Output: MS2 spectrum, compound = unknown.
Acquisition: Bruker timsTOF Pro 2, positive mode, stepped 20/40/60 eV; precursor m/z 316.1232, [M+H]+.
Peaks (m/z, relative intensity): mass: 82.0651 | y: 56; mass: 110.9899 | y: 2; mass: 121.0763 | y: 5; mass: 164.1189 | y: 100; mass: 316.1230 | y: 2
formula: C15H17N5OS
smiles: Cc1cnn(C2CN(C(C)c3nnc(-c4cccs4)o3)C2)c1
